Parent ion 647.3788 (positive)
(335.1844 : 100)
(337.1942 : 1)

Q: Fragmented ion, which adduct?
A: [2M+Na]+
Q: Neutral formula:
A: C18H24N4O
Q: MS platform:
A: Bruker timsTOF Pro 2
Q: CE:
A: 20 eV
Q: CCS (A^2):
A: 263.1
